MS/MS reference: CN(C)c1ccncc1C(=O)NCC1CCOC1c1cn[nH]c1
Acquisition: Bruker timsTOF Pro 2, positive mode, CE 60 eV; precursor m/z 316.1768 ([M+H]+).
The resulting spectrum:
strong (>30%): 78.034 [C5H4N+] 94.065 107.060 [C6H7N2+] 121.076 [C7H9N2+] 149.071 [C8H9N2O+]
medium (5-30%): 79.041 [C5H5N+] 80.049 [C5H6N+] 84.081 [C5H10N+] 92.050 [C6H6N+] 93.057 [C6H7N+] 106.052 [C6H6N2+] 119.061 [C7H7N2+]
Collision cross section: 173.6
